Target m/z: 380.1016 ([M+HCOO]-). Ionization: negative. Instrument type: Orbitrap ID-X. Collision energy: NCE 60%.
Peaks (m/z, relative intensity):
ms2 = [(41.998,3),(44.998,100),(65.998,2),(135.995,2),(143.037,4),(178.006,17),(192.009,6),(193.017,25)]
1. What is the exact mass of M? 335.1037
2. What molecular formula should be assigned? C16H18ClN3O3
3. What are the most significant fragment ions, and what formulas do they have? 193.017 C9H6ClN2O-; 178.006 C9H5ClNO-; 41.998 CNO-
4. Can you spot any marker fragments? 41.998 = cyanate
5. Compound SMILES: O=C(Nc1cc(-c2cccc(Cl)c2)on1)NC1CCC(O)CC1
